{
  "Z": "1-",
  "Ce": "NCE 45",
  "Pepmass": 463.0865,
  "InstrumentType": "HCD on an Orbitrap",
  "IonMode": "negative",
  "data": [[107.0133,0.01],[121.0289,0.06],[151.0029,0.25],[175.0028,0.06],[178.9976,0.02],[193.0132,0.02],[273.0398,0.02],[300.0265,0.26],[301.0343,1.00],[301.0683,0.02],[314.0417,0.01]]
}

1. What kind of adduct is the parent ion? [M-H]-
2. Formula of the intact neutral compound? C21H20O12
3. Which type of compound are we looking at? Flavonoids
4. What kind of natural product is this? Shikimates and Phenylpropanoids > Flavonoids
5. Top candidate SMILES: O=c1c(O)c(-c2ccc(O)c(O)c2)oc2cc(OC3OC(CO)C(O)C(O)C3O)cc(O)c12
6. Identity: Quercimeritrin
7. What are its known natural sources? Salix purpurea, Salix pentandroides, Salix caprea, Punica granatum and 37 more
